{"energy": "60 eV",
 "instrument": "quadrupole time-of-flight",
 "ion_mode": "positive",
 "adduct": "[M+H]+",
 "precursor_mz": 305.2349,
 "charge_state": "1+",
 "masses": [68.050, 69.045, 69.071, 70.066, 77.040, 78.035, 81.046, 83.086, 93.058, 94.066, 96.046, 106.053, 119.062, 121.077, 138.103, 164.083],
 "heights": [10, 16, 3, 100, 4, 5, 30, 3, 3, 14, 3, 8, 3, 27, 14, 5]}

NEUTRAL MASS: 304.2263
PRECURSOR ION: C17H29N4O+
FRAGMENTS: 138.103 C7H12N3+; 121.077 C7H9N2+; 81.046 C4H5N2+; 70.066 C4H8N+; 69.045 C3H5N2+
DIAGNOSTIC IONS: 70.066 = pyrrolinium (proline/pyrrolidine immonium)
FORMULA: C17H28N4O
RDBE: 6
GROUPS: urea; pyrrolidine; pyrazole
SMILES: CC1CCC(C)(CNC(=O)N2CCC(n3cccn3)C2)CC1
NAME: N-[(1,4-dimethylcyclohexyl)methyl]-3-(1H-pyrazol-1-yl)pyrrolidine-1-carboxamide
